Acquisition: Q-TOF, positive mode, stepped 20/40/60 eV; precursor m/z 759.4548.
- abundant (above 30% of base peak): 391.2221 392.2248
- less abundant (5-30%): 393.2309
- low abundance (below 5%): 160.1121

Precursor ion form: [2M+Na]+. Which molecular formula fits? C20H28N6O. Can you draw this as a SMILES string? CN(Cc1ccccc1N1CCCC1)C(=O)c1cn(C2CCNCC2)nn1.
